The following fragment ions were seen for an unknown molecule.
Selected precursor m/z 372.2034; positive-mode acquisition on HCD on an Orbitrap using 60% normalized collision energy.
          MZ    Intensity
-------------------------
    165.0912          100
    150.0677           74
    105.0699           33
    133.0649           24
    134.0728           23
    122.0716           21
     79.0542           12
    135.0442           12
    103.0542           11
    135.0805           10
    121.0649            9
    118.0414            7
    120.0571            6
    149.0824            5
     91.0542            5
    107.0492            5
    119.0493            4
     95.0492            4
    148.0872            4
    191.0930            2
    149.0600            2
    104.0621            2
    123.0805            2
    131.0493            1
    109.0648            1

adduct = [M+H]+
neutral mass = 371.1957
precursor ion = C19H26N5O3+
fragments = 165.0912 C10H13O2+; 150.0677 C9H10O2+; 134.0728 C9H10O+; 133.0649 C9H9O+; 105.0699 C8H9+
formula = C19H25N5O3
rdbe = 10
groups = methoxy; aniline nitrogen; urea; benzene ring; piperazine; pyrimidine
smiles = COc1ccc(C(C)NC(=O)N2CCN(c3ncccn3)CC2)cc1OC
